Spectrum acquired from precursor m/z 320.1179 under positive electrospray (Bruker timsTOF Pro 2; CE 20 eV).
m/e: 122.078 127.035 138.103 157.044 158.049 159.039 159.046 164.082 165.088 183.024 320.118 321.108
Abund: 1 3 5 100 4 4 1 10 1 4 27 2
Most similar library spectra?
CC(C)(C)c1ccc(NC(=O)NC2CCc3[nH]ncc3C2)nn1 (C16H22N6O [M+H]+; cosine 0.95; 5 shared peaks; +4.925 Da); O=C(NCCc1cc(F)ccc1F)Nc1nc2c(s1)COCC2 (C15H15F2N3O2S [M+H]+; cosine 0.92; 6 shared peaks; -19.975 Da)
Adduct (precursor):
[M+H]+
Neutral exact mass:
319.1103
Give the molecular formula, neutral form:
C14H17N5O2S
Ion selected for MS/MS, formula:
C14H18N5O2S+
Peak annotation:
183.024 C7H7N2O2S+; 164.082 C8H10N3O+; 157.044 C6H9N2OS+; 138.103 C7H12N3+
Translate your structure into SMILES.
O=C(Nc1nc2c(s1)COCC2)NC1CCc2[nH]ncc2C1
